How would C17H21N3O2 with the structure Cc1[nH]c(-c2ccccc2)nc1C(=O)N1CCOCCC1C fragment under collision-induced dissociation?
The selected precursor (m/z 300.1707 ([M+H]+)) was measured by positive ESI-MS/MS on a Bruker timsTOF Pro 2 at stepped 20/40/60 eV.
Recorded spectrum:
low abundance (up to 5%):
89.039; 103.055; 104.051; 157.077 [C10H9N2+]; 203.082 [C11H11N2O2+]; 228.114 [C13H14N3O+]
less abundant (5 to 30%):
116.050; 116.107 [C6H14NO+]; 130.066; 144.045
abundant (over 30%):
185.072 [C11H9N2O+]; 300.171 [C17H22N3O2+]
CCS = 171.6
